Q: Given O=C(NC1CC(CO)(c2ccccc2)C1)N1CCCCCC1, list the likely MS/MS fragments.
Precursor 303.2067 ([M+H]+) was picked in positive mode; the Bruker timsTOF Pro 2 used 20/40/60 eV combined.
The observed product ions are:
"m/z","int"
"91.055","389"
"100.113","401"
"103.055","124"
"126.092","396"
"260.084","290"
"303.207","999"
Collision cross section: 175.4
